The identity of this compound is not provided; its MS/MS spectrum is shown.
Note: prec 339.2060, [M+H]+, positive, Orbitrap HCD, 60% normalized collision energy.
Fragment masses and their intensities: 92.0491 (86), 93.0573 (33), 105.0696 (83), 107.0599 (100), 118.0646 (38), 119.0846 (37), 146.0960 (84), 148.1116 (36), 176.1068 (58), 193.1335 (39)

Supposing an [M+H]+ ion, M works out to 339.2060 - 1.0073 = 338.1987 Da.
A 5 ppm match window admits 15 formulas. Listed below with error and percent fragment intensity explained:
C16H27ClN6 +0.4 ppm, 100%
C21H26N2O2 -2.1 ppm, 100%
C14H23FN8O +2.5 ppm, 100%
C14H26N8S -4.1 ppm, 84%
Fragment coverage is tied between C21H26N2O2 and C16H27ClN6; the assignment is C21H26N2O2 (-2.1 ppm, RDBE 10).
The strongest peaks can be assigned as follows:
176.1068 C11H14NO+, loss of C10H13NO
146.0960 C10H12N+, loss of C11H15NO2
107.0599 C6H7N2+, loss of C15H20O2
105.0696 C8H9+, loss of C13H18N2O2
92.0491 C6H6N+, loss of C15H21NO2
Likely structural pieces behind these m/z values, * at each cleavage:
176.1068 *C(c1cccnc1)C1CCOCC1
107.0599 *NC(*)c1cccnc1
105.0696 *Cc1ccccc1C
92.0491 *C(*)c1cccnc1
The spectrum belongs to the C21H26N2O2 compound Cc1ccccc1CCC(=O)NC(c1cccnc1)C1CCOCC1.
